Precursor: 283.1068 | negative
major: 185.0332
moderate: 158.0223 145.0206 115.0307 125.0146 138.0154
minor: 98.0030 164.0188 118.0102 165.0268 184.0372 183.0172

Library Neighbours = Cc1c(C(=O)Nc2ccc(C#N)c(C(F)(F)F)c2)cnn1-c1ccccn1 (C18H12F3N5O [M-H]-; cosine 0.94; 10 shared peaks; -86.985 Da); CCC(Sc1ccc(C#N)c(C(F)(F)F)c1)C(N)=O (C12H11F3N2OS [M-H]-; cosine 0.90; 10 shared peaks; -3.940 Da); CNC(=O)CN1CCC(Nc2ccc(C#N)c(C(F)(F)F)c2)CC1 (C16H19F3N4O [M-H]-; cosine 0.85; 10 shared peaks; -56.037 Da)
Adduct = [M-H]-
Neutral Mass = 284.1136
Formula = C14H15F3N2O
Smiles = N#Cc1ccc(NC2CCCC(O)C2)cc1C(F)(F)F
Instrument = Bruker timsTOF Pro 2
Collision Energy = 60 eV
Ccs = 161.6
